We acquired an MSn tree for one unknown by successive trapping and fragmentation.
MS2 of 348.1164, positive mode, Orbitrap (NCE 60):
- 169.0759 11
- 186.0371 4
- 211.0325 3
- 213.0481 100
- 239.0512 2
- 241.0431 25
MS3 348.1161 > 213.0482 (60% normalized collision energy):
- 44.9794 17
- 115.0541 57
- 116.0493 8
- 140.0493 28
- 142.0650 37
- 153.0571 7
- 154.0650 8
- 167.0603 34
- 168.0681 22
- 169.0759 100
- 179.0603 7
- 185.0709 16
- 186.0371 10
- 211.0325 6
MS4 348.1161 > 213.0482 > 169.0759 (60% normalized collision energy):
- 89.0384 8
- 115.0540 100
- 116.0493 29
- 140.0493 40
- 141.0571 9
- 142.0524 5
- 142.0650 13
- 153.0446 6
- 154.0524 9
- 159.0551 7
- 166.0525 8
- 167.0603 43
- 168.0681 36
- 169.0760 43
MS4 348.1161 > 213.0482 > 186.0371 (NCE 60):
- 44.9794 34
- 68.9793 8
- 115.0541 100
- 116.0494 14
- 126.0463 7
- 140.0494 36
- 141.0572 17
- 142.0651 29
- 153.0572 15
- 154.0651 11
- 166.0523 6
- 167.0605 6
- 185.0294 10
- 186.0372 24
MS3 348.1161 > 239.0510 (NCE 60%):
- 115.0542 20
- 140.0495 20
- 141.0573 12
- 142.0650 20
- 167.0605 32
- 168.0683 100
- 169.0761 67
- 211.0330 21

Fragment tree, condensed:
C20H18N3OS+ -(C8H9NO)-> C12H9N2S+ -(CS)-> C11H9N2+
C20H18N3OS+ -(C8H9NO)-> C12H9N2S+ -(CHN)-> C11H8NS+
C20H18N3OS+ -(C7H9O)-> C13H9N3S+
ADDUCT: [M+H]+
FORMULA: C20H17N3OS
SMILES: Cc1cccc2cc3c(N)c(C(=O)NCc4ccccc4)sc3nc12
